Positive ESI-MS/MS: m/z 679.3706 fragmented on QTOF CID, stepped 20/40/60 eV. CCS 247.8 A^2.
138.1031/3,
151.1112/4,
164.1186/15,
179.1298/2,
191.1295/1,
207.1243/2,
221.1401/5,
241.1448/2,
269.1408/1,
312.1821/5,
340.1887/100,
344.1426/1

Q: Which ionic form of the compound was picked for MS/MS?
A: [2M+H]+
Q: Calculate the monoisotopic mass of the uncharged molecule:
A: 339.1808
Q: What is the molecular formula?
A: C17H21N7O
Q: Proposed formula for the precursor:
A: C34H43N14O2+
Q: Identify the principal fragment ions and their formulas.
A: 340.1887 C17H22N7O+; 221.1401 C11H17N4O+; 164.1186 C9H14N3+; 138.1031 C7H12N3+
Q: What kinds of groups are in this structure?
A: amide, benzene ring
Q: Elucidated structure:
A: CC(NC(=O)Cn1nnc2ccccc21)c1nnc2n1CCCCC2
Q: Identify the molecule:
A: 2-(1H-1,2,3-benzotriazol-1-yl)-N-(1-{5H,6H,7H,8H,9H-[1,2,4]triazolo[4,3-a]azepin-3-yl}ethyl)acetamide
